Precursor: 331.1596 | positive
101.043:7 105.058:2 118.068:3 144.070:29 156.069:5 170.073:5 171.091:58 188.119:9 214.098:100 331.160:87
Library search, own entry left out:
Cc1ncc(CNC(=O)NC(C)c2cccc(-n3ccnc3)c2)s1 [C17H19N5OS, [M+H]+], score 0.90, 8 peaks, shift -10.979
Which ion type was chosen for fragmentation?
[M+H]+
Provide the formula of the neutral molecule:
C17H22N4OS
Suggested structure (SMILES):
CC(NC(=O)NC1CCSCC1)c1cccc(-n2ccnc2)c1
Instrument:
Bruker timsTOF Pro 2
Which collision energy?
20/40/60 eV combined
CCS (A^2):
190.5
